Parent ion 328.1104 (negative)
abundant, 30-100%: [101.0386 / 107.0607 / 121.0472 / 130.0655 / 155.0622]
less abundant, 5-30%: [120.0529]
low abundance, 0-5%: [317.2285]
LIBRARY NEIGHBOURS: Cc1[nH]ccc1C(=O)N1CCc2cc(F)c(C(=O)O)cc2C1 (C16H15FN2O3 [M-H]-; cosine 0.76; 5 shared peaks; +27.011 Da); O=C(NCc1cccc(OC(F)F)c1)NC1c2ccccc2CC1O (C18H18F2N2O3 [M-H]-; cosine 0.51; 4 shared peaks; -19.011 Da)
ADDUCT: [M-H]-
NEUTRAL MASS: 329.1176
CANDIDATE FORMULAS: C17H16FN3O3 (+0.3 ppm), C14H20ClF4NO (+2.2 ppm), C20H15N3O2 (+3.8 ppm), C15H16ClN7 (+6.4 ppm); 57 CHNOPSFCl formulas within 10 ppm
FORMULA: C17H16FN3O3
FRAGMENTS: 130.0655 C9H8N-; 107.0607 C6H7N2-; 101.0386 C8H5-
GROUPS: carboxylic acid, amide, benzene ring, pyrimidine, aryl fluoride
SMILES: Cc1ncc(C(=O)N2CCc3cc(F)c(C(=O)O)cc3C2)c(C)n1
INSTRUMENT: Bruker timsTOF Pro 2
COLLISION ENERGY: 60 eV
CCS: 205.7
